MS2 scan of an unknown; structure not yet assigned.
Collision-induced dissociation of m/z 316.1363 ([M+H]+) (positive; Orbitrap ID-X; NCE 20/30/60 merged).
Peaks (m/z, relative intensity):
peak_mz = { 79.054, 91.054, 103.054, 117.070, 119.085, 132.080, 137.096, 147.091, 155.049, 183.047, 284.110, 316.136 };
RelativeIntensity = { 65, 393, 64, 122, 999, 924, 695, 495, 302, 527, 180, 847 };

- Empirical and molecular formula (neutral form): C18H21NO2S
- SMILES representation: Cc1ccc(S(=O)(=O)N2CCc3ccccc3C2)c(C)c1C
